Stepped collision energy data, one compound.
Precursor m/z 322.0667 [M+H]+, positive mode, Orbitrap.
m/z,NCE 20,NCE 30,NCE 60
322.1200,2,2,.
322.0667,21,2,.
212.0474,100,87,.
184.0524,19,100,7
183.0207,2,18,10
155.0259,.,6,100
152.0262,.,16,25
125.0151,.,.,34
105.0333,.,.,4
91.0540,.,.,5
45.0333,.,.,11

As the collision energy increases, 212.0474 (C10H11ClNO2+) gives way to 155.0259 (C8H8ClO+) as the dominant ion.
- For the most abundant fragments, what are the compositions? 212.0474 C10H11ClNO2+; 184.0524 C9H11ClNO+; 183.0207 C9H8ClO2+; 155.0259 C8H8ClO+; 152.0262 C8H7ClN+; 125.0151 C7H6Cl+; 45.0333 C2H5O+
- What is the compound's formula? C16H16ClNO2S
- Putative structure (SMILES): COC(=O)C(c1ccccc1Cl)N1CCc2ccsc2C1
